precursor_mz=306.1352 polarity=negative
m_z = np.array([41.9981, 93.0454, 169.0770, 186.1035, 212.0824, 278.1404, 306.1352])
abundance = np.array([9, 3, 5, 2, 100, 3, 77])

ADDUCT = [M-H]-
NEUTRAL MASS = 307.1433
CANDIDATE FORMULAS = C14H23F2NO2S (+2.3 ppm), C17H17N5O (-2.7 ppm), C11H22ClN5O3 (+4.4 ppm), C11H22ClF4N3 (-4.4 ppm); 13 CHNOPSFCl formulas within 5 ppm
FORMULA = C17H17N5O
PRECURSOR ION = C17H16N5O-
FRAGMENTS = 212.0824 C12H10N3O-, 169.0770 C11H9N2-, 41.9981 CNO-
GROUPS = amide; benzene ring; imidazole
SMILES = c1(C)cnc(C(=O)Nc2cccc(-c3nc(C)c(C)[nH]3)c2)cn1
INSTRUMENT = Orbitrap ID-X
COLLISION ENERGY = NCE 20/30/60 merged
